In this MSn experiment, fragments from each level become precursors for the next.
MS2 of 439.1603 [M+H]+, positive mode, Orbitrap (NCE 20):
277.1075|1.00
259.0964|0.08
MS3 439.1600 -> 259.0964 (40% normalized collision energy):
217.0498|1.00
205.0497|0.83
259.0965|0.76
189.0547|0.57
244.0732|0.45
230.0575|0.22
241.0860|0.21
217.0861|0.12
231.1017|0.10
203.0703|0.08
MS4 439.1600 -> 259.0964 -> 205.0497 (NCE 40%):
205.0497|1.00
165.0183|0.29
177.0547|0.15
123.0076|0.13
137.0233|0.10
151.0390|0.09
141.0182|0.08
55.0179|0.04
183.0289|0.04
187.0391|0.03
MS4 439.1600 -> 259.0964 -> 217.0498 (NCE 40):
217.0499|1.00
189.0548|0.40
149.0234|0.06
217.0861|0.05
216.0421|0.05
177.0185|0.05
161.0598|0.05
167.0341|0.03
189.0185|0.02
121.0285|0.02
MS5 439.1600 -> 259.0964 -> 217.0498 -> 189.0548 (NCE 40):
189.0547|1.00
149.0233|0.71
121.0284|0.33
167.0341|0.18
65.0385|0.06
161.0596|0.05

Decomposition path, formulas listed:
C21H27O10+ -(C6H12O6)-> C15H15O4+ -(C4H6)-> C11H9O4+
C21H27O10+ -(C6H12O6)-> C15H15O4+ -(C3H6)-> C12H9O4+ -(CO)-> C11H9O3+
formula: C21H26O10
class: Benzopyrans / 1-benzopyrans
np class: Polyketides; Chromanes; Chromones
smiles: Cc1cc(=O)c2c(O)c3c(cc2o1)OC(C(C)(C)OC1OC(CO)C(O)C(O)C1O)C3
name: Monnieriside g
